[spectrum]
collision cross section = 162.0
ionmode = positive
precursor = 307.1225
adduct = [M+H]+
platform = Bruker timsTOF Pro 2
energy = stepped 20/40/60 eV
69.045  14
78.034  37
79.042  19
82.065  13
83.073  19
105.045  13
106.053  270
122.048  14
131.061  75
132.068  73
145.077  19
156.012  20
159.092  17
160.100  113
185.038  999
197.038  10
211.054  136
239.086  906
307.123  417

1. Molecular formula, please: C14H18N4O2S
2. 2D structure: CS(=O)(=O)c1ccc(N2CCC(n3ccnc3)CC2)nc1
3. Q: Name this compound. 2-[4-(1H-imidazol-1-yl)piperidin-1-yl]-5-methanesulfonylpyridine
